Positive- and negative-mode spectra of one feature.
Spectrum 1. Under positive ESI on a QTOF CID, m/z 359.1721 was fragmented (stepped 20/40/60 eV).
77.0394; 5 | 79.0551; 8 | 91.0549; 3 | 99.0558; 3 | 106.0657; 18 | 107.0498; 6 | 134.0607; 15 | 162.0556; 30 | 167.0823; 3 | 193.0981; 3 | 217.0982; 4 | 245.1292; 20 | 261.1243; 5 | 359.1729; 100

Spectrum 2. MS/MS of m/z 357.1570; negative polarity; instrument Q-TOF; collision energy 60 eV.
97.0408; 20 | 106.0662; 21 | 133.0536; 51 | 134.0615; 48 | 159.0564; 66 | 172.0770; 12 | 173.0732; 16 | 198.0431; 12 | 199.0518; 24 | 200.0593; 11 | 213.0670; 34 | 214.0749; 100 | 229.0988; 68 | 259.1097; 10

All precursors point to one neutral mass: 358.1648 from 359.1721 as [M+H]+, 358.1643 from 357.1570 as [M-H]-.
Composition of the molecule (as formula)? C18H22N4O4
For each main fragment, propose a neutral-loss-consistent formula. from the [M-H]- precursor, 229.0988 C13H13N2O2-, 214.0749 C12H10N2O2-, 213.0670 C12H9N2O2-, 159.0564 C9H7N2O-, 134.0615 C8H8NO-
Annotation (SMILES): CN(C(=O)c1cc(C2CC2)[nH]c(=O)c1)C1COCC1Oc1cnn(C)c1
